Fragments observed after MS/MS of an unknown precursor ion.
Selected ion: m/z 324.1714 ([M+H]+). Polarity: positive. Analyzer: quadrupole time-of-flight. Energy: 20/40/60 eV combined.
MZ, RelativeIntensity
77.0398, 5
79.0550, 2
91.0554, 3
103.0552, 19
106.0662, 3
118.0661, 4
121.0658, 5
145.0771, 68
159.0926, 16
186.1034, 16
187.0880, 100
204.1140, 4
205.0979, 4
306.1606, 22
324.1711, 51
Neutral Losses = H2O (water) to 306.1606
Formula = C19H21N3O2
Smiles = Cc1cccc2[nH]c(CCC(=O)NC(CO)c3ccccc3)nc12
